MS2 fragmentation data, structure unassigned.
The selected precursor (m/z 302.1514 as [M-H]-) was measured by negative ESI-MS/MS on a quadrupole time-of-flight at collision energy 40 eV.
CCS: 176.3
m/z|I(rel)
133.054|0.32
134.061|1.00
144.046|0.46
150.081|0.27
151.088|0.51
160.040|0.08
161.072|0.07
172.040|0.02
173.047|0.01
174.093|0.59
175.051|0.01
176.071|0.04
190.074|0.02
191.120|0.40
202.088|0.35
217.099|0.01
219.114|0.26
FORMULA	C16H21N3O3
SMILES	C=CCNC(=O)NC(C)c1ccc2c(c1)OC(CC)C(=O)N2
